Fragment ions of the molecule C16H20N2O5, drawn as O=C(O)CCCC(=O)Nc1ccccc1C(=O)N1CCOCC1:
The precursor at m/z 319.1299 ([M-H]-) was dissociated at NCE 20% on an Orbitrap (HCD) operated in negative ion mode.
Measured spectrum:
m/z       I(rel)
69.0340   6
113.0238  17
136.0397  8
188.0708  2
205.0973  12
232.0605  24
275.1397  3
319.1288  100
